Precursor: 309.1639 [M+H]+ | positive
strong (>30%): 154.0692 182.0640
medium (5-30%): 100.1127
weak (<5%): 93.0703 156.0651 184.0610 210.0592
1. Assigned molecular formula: C16H24N2O2S
2. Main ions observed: 182.0640 C9H12NOS+, 154.0692 C8H12NS+, 100.1127 C6H14N+
3. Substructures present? amide; thiazole
4. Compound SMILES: O=C(Cn1c2c(sc1=O)CCCCC2)N1CCCCCC1
5. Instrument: Bruker timsTOF Pro 2
6. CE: 40 eV
7. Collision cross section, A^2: 172.1
